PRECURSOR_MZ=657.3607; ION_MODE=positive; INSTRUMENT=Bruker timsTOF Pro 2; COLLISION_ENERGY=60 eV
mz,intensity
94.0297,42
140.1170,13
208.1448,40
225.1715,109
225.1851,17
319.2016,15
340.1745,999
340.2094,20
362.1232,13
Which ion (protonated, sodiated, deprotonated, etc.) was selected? [2M+Na]+
Neutral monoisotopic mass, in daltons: 317.1852
MolecularFormula: C16H23N5O2
Precursor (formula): C32H46N10NaO4+
Which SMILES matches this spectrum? n1c(CC2CCCCC2NC(=O)c2cc[nH]c2)n(C)c(=O)n1C
